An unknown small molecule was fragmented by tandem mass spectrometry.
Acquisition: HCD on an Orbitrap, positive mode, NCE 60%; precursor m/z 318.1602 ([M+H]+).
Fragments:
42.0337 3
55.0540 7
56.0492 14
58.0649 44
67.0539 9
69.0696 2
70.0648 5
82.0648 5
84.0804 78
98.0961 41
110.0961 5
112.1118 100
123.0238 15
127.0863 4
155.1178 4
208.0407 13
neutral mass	317.1540
precursor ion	C17H21FN3O2+
fragments	112.1118 C7H14N+, 98.0961 C6H12N+, 84.0804 C5H10N+, 58.0649 C3H8N+, 56.0492 C3H6N+
diagnostic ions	70.0648 = pyrrolinium (proline/pyrrolidine immonium)
formula	C17H20FN3O2
rdbe	9
groups	amide; tertiary amine; benzene ring; pyrrolidine; aryl fluoride
smiles	c1ccc(F)c(-c2cc(C(=O)NCC3CCCN3CC)no2)c1
